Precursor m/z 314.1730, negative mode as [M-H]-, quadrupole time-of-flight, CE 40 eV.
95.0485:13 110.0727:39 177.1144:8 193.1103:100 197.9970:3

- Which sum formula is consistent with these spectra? C15H21N7O
- Predicted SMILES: Cc1cc(NC(=O)CN2CCn3c(nnc3C3CC3)C2)n(C)n1
